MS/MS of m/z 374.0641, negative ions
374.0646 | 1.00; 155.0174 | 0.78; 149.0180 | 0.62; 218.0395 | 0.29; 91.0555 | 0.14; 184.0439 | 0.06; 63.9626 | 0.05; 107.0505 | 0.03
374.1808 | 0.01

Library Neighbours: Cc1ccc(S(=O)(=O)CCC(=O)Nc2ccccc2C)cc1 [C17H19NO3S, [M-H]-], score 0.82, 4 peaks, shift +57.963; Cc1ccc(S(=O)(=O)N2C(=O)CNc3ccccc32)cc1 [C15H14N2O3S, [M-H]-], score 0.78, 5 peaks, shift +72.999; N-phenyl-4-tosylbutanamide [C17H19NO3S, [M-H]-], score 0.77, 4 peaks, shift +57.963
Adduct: [M-H]-
Formula: C17H17N3O3S2
Fragments: 218.0395 C10H8N3OS-; 184.0439 C8H10NO2S-; 155.0174 C7H7O2S-; 149.0180 C7H5N2S-; 91.0555 C7H7-
Groups: amide; sulfonamide; benzene ring; thiazole
Smiles: Cc1ccc(S(=O)(=O)N(C)CC(=O)Nc2nc3ccccc3s2)cc1
Instrument: Bruker timsTOF Pro 2
Collision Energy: 20/40/60 eV combined
Ccs: 178.3
